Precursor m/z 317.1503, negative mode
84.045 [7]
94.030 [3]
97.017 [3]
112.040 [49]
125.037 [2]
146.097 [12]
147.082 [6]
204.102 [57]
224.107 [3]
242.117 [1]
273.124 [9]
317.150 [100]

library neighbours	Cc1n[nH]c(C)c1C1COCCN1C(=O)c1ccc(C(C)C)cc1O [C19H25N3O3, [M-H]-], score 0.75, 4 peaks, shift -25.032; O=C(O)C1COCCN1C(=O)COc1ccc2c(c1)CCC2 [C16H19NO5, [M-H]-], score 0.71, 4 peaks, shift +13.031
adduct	[M-H]-
candidate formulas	C17H22N2O4 (-1.2 ppm), C11H23N6O3P (+2.0 ppm), C15H21F3N2O2 (+6.5 ppm), C20H24ClF (+7.9 ppm); 35 CHNOPSFCl formulas within 10 ppm
formula	C17H22N2O4
fragments	204.102 C12H14NO2-; 146.097 C10H12N-; 112.040 C5H6NO2-
smiles	NC(=O)C1(NC(=O)COc2ccc3c(c2)CCCC3)CC(O)C1
instrument	Bruker timsTOF Pro 2
collision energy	20 eV
ccs	188.9
